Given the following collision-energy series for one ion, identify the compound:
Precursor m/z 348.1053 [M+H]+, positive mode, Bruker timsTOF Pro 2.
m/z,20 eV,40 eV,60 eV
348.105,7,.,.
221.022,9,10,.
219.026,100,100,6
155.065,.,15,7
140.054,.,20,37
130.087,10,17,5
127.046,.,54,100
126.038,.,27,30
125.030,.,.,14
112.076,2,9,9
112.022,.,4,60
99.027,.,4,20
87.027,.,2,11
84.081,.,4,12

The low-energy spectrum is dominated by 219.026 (C7H11N2O2S2+), the high-energy spectrum by 127.046 (C6H9NS+).
Product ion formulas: 219.026 C7H11N2O2S2+; 155.065 C7H11N2S+; 140.054 C7H10NS+; 130.087 C6H12NO2+; 127.046 C6H9NS+; 126.038 C6H8NS+; 125.030 C6H7NS+; 112.022 C5H6NS+
Formula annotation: C13H21N3O4S2
Can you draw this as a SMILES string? CCc1cnc(CCNS(=O)(=O)N2CCC(C(=O)O)CC2)s1
